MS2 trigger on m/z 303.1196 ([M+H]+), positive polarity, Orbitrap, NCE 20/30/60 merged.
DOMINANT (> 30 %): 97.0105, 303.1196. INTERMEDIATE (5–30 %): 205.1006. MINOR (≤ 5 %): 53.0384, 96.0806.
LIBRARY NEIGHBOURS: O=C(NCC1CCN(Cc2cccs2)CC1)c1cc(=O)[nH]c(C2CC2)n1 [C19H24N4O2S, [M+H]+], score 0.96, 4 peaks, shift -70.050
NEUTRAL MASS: 302.1123
CANDIDATE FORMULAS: C13H22N2O2S2 (+0.2 ppm), C9H19FN2O8 (-0.7 ppm), C9H18F3N4O2P (+1.2 ppm), C8H17F3N6OS (-4.4 ppm); 24 CHNOPSFCl formulas within 5 ppm
FORMULA: C13H22N2O2S2
FRAGMENTS: 205.1006 C8H17N2O2S+; 97.0105 C5H5S+
RDBE: 4
SMILES: CCS(=O)(=O)NCC1CCN(Cc2ccsc2)CC1
